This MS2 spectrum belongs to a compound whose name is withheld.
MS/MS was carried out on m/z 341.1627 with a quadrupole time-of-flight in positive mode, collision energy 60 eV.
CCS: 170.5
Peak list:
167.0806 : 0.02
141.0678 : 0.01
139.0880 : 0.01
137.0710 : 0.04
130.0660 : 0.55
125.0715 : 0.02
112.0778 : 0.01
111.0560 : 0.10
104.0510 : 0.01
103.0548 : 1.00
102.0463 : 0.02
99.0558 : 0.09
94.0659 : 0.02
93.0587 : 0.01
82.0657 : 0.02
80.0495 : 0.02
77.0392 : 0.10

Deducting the [M+H]+ adduct from the precursor gives 341.1627 - 1.0073 = 340.1554 Da.
Formula: C18H20N4O3, +5.5 ppm, RDBE 11 (one of 49 candidates at 10 ppm).
Candidate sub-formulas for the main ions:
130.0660 C9H8N+, loss of C9H13N3O3
111.0560 C5H7N2O+, loss of C13H14N2O2
103.0548 C8H7+, loss of C10H14N4O3
99.0558 C4H7N2O+, loss of C14H14N2O2
77.0392 C6H5+, loss of C12H16N4O3; phenyl
Possible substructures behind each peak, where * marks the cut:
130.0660 *Cc1ccccc1CC#N
111.0560 *C(*)Oc1cnn(C)c1
103.0548 *Cc1ccccc1C*
99.0558 *Oc1cnn(C)c1
Result: 2-[2-(cyanomethyl)phenyl]-N-[(3S,4S)-4-[(1-methyl-1H-pyrazol-4-yl)oxy]oxolan-3-yl]acetamide | C18H20N4O3 | Cn1cc(OC2COCC2NC(=O)Cc2ccccc2CC#N)cn1
